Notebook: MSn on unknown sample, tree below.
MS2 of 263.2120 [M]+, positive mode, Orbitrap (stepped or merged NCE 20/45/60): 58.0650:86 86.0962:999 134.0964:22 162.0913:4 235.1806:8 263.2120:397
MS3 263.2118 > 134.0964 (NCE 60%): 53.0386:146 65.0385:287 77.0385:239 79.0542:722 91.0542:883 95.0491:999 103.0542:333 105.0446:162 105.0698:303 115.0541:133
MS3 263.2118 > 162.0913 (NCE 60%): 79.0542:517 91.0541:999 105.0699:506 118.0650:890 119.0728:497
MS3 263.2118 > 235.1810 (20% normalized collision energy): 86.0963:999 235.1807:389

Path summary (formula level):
C16H27N2O+ -(C7H15NO)-> C9H12N+
C16H27N2O+ -(C6H15N)-> C10H12NO+
C16H27N2O+ -(C2H4)-> C14H23N2O+
{"formula": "C16H27N2O+", "class": "Organic acids and derivatives > Carboxylic acids and derivatives > Amino acids, peptides, and analogues", "smiles": "Cc1cccc(C)c1NC(=O)C[N+](CC)(CC)CC"}
